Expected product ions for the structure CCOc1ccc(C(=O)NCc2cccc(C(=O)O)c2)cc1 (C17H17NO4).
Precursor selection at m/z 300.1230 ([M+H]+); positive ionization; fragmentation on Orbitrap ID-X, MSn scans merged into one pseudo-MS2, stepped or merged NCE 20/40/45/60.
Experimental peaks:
s, > 30 %: [65.0385 [C5H5+] 95.0490 [C6H7O+] 121.0283 [C7H5O2+] 135.0439 [C8H7O2+] 149.0595 [C9H9O2+] 300.1231 [C17H18NO4+]]
m, 5–30 %: [79.0541 [C6H7+] 111.0440]
